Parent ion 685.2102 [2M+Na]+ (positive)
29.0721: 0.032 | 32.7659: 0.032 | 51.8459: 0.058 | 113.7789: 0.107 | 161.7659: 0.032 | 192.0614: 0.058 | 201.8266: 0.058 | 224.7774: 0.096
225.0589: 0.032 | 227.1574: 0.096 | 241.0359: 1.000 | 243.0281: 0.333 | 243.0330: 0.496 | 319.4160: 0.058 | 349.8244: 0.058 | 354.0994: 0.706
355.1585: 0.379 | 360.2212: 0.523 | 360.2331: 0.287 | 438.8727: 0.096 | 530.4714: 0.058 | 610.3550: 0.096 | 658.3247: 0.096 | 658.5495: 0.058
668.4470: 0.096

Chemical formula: C15H17N5O2S. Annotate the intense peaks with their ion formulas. 354.0994 C15H17N5NaO2S+. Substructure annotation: sulfonamide; benzene ring. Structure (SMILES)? CCc1ccc(S(=O)(=O)Nc2nc3cnccn3n2)cc1CC. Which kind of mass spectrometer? Bruker timsTOF Pro 2. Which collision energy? 60 eV. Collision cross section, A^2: 258.6.
